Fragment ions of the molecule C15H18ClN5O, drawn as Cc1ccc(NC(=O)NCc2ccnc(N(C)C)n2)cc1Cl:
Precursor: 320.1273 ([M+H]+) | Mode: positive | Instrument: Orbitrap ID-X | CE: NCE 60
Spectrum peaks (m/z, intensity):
44.0493 / 26.2, 81.0443 / 21.1, 83.0600 / 10.2, 95.0600 / 11.2, 109.0757 / 10.2, 124.0865 / 22.1, 136.0866 / 100.0, 151.0975 / 57.7, 152.1053 / 16.1, 153.1131 / 41.0, 179.0925 / 14.6
